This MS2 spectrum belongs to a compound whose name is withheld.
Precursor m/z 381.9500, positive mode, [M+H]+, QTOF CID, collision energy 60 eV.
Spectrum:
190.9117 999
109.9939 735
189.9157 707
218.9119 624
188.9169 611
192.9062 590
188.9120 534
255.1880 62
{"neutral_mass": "380.9437", "precursor_ion": "C12H14BrClNO4S+", "fragments": "218.9119 C6H4BrO2S+", "formula": "C12H13BrClNO4S", "rdbe": "6", "groups": "carboxylic acid; sulfonamide; benzene ring; piperidine; aryl chloride; aryl bromide", "smiles": "C(=O)(O)C1CCCN(S(=O)(=O)c2cccc(Br)c2Cl)C1"}
